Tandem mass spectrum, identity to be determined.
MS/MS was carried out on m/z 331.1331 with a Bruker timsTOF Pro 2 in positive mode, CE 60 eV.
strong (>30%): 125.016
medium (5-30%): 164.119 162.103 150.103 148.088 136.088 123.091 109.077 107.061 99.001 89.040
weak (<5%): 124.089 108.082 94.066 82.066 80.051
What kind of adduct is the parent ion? [M+H]+. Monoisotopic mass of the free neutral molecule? 330.1247. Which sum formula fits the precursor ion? C17H20ClN4O+. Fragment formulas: 150.103 C8H12N3+, 148.088 C8H10N3+, 125.016 C7H6Cl+. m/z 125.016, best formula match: C7H6Cl+. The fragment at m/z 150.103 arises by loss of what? C9H8ClNO. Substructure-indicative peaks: 125.016 = chlorobenzyl. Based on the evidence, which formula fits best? C17H19ClN4O. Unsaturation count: 10. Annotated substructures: lactam; aniline nitrogen; benzene ring; piperazine; pyrimidine; aryl chloride. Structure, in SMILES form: Cc1cc(C)nc(N2CCN(Cc3cccc(Cl)c3)C(=O)C2)n1.
